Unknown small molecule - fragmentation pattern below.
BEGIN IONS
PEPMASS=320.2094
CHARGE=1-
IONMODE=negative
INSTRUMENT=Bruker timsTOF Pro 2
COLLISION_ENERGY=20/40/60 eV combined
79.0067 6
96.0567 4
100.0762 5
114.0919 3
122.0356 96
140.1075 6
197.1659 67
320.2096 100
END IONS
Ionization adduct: [M-H]-
Which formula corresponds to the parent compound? C16H27N5O2
What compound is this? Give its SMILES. CC1CN(C(=O)C(C)(C)C)CC(C)N1C(=O)Cc1cnnn1C
